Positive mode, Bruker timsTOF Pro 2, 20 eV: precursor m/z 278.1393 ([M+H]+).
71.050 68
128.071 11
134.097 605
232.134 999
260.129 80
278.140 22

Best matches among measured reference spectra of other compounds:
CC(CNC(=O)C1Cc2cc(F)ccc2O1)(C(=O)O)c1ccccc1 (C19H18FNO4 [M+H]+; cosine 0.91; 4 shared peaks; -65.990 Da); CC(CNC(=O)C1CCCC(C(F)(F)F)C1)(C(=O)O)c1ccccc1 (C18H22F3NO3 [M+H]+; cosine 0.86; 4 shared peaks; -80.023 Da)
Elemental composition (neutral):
C15H19NO4
SMILES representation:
CC(CNC(=O)C1CCCO1)(C(=O)O)c1ccccc1
